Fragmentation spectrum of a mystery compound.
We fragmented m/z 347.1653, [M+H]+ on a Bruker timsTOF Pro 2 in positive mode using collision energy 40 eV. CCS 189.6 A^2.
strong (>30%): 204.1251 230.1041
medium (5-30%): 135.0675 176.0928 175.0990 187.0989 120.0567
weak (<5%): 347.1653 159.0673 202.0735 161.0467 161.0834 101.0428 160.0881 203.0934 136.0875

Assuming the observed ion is [M+H]+, M is 347.1653 - 1.0073 = 346.1580 Da.
Elemental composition C16H22N6OS (+1.3 ppm, RDBE 9), picked from 60 formulas within 10 ppm.
Formulas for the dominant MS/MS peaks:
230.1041 C11H12N5O+, loss of C5H11NS
204.1251 C10H14N5+, loss of C6H9NOS
202.0735 C9H8N5O+, loss of C7H15NS
187.0989 C10H11N4+, loss of C6H12N2OS
176.0928 C8H10N5+, loss of C8H13NOS
175.0990 C9H11N4+, loss of C7H12N2OS
159.0673 C8H7N4+, loss of C8H16N2OS
135.0675 C6H7N4+, loss of C10H16N2OS
120.0567 C6H6N3+, loss of C10H17N3OS
Observed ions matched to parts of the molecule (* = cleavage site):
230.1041 *C(=O)N1CCC(Nc2ccc3nccn3n2)C1
204.1251 *N1CCC(Nc2ccc3nccn3n2)C1
187.0989 *CCC(C*)Nc1ccc2nccn2n1
135.0675 *Nc1ccc2nccn2n1
Which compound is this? 3-({imidazo[1,2-b]pyridazin-6-yl}amino)-N-(5-methylthiolan-3-yl)pyrrolidine-1-carboxamide, C16H22N6OS, SMILES CC1CC(NC(=O)N2CCC(Nc3ccc4nccn4n3)C2)CS1.
